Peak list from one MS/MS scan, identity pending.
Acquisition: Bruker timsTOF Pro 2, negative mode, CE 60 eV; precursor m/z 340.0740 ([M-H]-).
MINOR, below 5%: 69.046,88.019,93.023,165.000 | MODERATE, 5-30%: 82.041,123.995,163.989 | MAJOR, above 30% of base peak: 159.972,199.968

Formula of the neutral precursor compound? C14H17Cl2N5O. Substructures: amide, tertiary amine, benzene ring, aryl chloride. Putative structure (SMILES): CN(CC(=O)Nc1ccc(Cl)c(Cl)c1)Cc1ncnn1CC.
